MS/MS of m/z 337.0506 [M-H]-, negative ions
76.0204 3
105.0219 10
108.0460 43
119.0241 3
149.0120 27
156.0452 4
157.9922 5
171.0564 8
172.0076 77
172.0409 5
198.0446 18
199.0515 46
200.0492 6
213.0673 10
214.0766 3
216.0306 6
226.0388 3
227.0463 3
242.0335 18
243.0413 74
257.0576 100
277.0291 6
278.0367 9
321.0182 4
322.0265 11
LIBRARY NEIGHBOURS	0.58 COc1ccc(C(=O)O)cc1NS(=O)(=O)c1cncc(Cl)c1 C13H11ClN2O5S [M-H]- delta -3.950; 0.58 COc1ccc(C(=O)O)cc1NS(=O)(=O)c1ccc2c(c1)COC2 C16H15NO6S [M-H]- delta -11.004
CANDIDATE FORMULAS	C14H14N2O6S (+1.8 ppm), C12H16FO8P (+3.5 ppm), C8H16F2N2O8S (-4.9 ppm), C10H20ClFO7S (-7.0 ppm), C10H16ClFN6S2 (+8.4 ppm); 121 CHNOPSFCl formulas within 10 ppm
FORMULA	C14H14N2O6S
SMILES	COc1ccc(S(=O)(=O)Nc2cc(C(=O)O)ccc2OC)cn1
INSTRUMENT	Bruker timsTOF Pro 2
COLLISION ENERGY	40 eV
CCS	173.9
